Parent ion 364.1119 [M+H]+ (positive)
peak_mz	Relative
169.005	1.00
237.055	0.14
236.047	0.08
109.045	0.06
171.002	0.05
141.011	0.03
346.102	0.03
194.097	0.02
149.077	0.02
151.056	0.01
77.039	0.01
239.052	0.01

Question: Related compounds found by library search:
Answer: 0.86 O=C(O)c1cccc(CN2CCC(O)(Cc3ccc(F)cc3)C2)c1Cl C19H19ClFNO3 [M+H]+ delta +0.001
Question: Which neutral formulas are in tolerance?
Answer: C19H19ClFNO3 (+2.4 ppm), C15H17F4N3OS (+4.9 ppm), C9H23ClN5O6P (-7.8 ppm), C18H16F3N3S (+8.0 ppm), C10H20F3N5O2S2 (+9.8 ppm); 110 CHNOPSFCl formulas within 10 ppm
Question: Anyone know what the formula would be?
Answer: C19H19ClFNO3
Question: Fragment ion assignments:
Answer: 236.047 C12H11ClNO2+; 169.005 C8H6ClO2+; 141.011 C7H6ClO+; 109.045 C7H6F+
Question: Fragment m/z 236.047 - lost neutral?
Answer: C7H9FO
Question: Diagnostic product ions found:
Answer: 109.045 = fluorobenzyl
Question: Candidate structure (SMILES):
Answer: O=C(O)c1ccc(Cl)c(CN2CCC(O)(Cc3ccc(F)cc3)C2)c1
Question: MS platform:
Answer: Bruker timsTOF Pro 2
Question: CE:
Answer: 40 eV
Question: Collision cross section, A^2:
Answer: 184.9
